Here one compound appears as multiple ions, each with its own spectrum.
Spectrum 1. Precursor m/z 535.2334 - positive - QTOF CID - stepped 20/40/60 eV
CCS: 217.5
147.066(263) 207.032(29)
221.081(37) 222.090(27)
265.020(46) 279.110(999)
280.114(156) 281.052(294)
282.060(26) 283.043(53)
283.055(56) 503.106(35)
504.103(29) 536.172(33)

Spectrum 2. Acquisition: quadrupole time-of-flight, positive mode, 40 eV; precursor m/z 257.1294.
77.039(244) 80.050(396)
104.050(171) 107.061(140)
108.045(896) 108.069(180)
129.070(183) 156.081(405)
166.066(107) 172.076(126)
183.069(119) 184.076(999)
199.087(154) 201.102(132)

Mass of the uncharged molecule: 256.1221 from 535.2334 as [2M+Na]+, 256.1221 from 257.1294 as [M+H]+.
{"formula": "C15H16N2O2", "fragments": "from the [2M+Na]+ precursor, 279.110 C15H16N2NaO2+", "smiles": "CCC(=O)NCc1ccc(Oc2ccccc2)nc1"}
